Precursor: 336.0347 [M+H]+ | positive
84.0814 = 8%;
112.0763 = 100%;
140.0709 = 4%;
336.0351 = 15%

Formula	C14H14BrN3O2
Groups	lactam, benzene ring, aryl bromide
Smiles	CN1CCC(C)(c2nc(-c3cccc(Br)c3)no2)C1=O
Instrument	Bruker timsTOF Pro 2
Collision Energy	20/40/60 eV combined
Ccs	171.3
